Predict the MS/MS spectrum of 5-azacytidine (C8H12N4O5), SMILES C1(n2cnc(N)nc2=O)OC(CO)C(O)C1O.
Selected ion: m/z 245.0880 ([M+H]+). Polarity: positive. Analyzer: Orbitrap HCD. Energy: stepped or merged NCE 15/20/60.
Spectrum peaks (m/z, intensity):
Tall: 113.0457 | Medium: 43.0290, 45.0446, 69.0081, 86.0347, 157.0111, 166.9956, 185.0063 | Short: 71.0238, 97.0074, 245.0889
